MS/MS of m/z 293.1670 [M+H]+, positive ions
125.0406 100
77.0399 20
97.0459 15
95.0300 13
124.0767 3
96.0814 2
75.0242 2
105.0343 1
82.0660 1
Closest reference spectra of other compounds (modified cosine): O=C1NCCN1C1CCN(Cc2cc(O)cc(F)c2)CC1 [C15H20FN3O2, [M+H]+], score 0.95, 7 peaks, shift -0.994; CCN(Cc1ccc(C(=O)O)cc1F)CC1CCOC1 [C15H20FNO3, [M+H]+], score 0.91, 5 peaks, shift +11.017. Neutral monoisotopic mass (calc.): 292.1587. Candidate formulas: C13H22F2N2O3 (-0.4 ppm), C15H26ClFO2 (-2.8 ppm), C16H21FN2O2 (+3.5 ppm); 17 CHNOPSFCl formulas within 10 ppm. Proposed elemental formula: C16H21FN2O2. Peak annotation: 125.0406 C7H6FO+, 97.0459 C6H6F+, 95.0300 C6H4F+. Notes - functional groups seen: lactam; phenol; tertiary amine; benzene ring; piperidine; aryl fluoride. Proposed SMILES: O=C1CCCN1C1CCN(Cc2cc(O)cc(F)c2)CC1. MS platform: Bruker timsTOF Pro 2. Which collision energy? 60 eV. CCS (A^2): 167.7.
